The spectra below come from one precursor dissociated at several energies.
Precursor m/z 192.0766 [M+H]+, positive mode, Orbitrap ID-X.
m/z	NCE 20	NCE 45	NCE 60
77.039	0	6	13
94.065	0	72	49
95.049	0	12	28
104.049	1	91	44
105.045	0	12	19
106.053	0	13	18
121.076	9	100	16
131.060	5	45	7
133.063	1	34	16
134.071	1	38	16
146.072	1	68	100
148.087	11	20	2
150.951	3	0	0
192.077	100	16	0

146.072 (C8H8N3+) becomes the base peak at high energy, while 192.077 (C9H10N3O2+) holds that role at low energy.
1. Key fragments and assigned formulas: 148.087 C8H10N3+; 146.072 C8H8N3+; 134.071 C7H8N3+; 133.063 C7H7N3+; 131.060 C8H7N2+
2. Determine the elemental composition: C9H9N3O2
3. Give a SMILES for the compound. Cc1cnc2nn(CC(=O)O)cc2c1
